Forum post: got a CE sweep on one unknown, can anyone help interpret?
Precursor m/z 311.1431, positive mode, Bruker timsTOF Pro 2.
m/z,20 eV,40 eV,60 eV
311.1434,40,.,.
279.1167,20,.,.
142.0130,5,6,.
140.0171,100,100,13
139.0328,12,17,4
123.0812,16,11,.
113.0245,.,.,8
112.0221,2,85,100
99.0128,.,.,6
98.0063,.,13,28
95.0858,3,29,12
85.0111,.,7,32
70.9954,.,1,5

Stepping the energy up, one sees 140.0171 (C6H6NOS+) lose its lead to 112.0221 (C5H6NS+).
1. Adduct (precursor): [M+H]+
2. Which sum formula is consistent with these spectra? C15H22N2O3S
3. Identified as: methyl 2-[3-(1,3-thiazol-4-yl)propanamido]cycloheptane-1-carboxylate
4. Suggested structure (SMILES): COC(=O)C1CCCCCC1NC(=O)CCc1cscn1
